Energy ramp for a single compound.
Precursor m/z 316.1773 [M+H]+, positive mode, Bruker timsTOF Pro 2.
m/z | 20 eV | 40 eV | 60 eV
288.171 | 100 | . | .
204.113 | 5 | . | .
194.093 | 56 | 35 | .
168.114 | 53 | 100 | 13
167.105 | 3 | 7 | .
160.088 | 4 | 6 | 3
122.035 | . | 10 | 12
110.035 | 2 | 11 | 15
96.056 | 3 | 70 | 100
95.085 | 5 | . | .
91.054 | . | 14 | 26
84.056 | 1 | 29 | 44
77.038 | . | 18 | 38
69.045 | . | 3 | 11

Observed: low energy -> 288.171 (C16H22N3O2+) base peak; high energy -> 96.056 (C4H6N3+) base peak.
Top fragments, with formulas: 288.171 C16H22N3O2+; 194.093 C9H12N3O2+; 168.114 C8H14N3O+; 122.035 C5H4N3O+; 110.035 C4H4N3O+; 96.056 C4H6N3+; 91.054 C7H7+; 84.056 C3H6N3+. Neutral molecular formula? C16H21N5O2. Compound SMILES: C#CCCC1(CCC(=O)Nc2ccnn2CC2CCOC2)N=N1. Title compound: 3-[3-(but-3-yn-1-yl)-3H-diazirin-3-yl]-N-{1-[(oxolan-3-yl)methyl]-1H-pyrazol-5-yl}propanamide.
